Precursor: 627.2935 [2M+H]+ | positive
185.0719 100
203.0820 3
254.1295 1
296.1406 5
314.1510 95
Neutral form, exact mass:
313.1426
So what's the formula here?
C17H19N3O3
Major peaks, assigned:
314.1510 C17H20N3O3+; 296.1406 C17H18N3O2+; 185.0719 C11H9N2O+
Candidate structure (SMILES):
Cc1ccn(-c2ccc(C(=O)N3CCCC3CC(=O)O)cc2)n1
Compound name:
2-[(2S)-1-[4-(3-methyl-1H-pyrazol-1-yl)benzoyl]pyrrolidin-2-yl]acetic acid
Which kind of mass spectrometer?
Bruker timsTOF Pro 2
Collision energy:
stepped 20/40/60 eV
Collision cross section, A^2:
242.3
